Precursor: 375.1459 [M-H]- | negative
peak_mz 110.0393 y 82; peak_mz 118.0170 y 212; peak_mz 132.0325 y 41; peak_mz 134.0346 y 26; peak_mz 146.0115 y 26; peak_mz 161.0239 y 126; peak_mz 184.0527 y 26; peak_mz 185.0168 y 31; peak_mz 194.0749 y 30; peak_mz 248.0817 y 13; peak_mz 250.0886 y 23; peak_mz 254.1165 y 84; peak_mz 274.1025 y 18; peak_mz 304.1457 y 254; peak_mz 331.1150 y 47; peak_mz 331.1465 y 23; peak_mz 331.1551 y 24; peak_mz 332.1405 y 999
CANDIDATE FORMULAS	C21H20N4O3 (-1.0 ppm), C16H21ClN8O (+1.3 ppm), C11H21ClF4N8 (+4.8 ppm); 103 CHNOPSFCl formulas within 10 ppm
FORMULA	C21H20N4O3
PRECURSOR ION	C21H19N4O3-
GROUPS	amide; benzene ring; pyridine; piperidine; pyrrolidine; pyrimidine
SMILES	O=C(c1cnc2[nH]c(=O)[nH]c(=O)c2c1)N1C2CCC1CC(c1ccccc1)C2
INSTRUMENT	Bruker timsTOF Pro 2
COLLISION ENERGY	60 eV
CCS	273.4
